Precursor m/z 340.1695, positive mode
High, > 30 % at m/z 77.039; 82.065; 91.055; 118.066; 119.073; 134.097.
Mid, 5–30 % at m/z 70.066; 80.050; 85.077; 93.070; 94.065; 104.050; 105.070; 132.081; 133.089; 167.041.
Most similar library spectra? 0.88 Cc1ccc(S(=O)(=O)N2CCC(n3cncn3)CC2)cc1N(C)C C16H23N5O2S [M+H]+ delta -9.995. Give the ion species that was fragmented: [M+H]+. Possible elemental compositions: C16H25N3O3S (+1.7 ppm), C19H21F4N (+3.6 ppm), C9H19F6N7 (+4.7 ppm), C12H21N9OS (+9.6 ppm); 41 CHNOPSFCl formulas within 10 ppm. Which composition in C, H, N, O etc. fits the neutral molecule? C16H25N3O3S. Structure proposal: CCC1C(=O)NCCCN1S(=O)(=O)c1ccc(C)c(N(C)C)c1. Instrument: Bruker timsTOF Pro 2. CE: 60 eV. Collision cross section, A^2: 177.8.
